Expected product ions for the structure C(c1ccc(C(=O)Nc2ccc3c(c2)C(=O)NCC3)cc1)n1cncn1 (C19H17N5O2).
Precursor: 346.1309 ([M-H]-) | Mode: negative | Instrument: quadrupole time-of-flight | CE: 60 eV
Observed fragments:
> mass 68.0260 ab 1.00
> mass 116.0501 ab 0.03
> mass 132.0455 ab 0.19
> mass 144.0447 ab 0.05
> mass 158.0481 ab 0.03
> mass 158.0723 ab 0.03
> mass 161.0708 ab 0.06
> mass 187.0515 ab 0.11
